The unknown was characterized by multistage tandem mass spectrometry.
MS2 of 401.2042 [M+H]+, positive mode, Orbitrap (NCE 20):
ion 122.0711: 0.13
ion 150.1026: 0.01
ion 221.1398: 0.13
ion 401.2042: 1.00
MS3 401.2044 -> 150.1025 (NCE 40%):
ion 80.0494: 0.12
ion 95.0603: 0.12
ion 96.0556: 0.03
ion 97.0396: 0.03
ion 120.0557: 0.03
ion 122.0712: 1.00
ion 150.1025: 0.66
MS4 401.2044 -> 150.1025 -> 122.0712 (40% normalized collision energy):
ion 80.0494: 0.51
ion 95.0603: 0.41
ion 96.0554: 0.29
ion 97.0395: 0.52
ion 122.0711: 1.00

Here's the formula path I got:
C18H25N8O3+ -(C10H13N5O3)-> C8H12N3+ -(C2H4)-> C6H8N3+
{"formula": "C18H24N8O3", "smiles": "Cn1c(=O)c2c(ncn2CC(O)CN2CCN(c3ncccn3)CC2)n(C)c1=O"}
